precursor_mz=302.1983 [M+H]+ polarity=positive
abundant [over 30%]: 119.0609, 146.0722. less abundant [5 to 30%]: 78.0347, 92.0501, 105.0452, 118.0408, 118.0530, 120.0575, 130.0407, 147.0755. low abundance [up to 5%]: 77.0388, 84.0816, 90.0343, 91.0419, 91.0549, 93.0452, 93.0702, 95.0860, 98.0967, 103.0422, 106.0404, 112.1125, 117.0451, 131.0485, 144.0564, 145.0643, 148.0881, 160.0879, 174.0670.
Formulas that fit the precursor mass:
C8H25ClFN9 (+1.6 ppm), C16H23N5O (+2.5 ppm), C16H31NS2 (+4.1 ppm), C11H23F4N5 (+6.9 ppm); 10 CHNOPSFCl formulas within 10 ppm
Give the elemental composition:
C16H23N5O
Assign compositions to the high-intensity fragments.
146.0722 C8H8N3+; 119.0609 C7H7N2+; 92.0501 C6H6N+
Calc. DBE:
8
So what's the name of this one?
1-(1-{1,6-dimethyl-1H-pyrazolo[3,4-b]pyridine-4-carbonyl}-3-methylpiperidin-2-yl)methanamine
Identify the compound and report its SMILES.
Cc1cc(C(=O)N2CCCC(C)C2CN)c2cnn(C)c2n1
MS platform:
Bruker timsTOF Pro 2
Energy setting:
60 eV
Collision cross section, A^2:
180.4
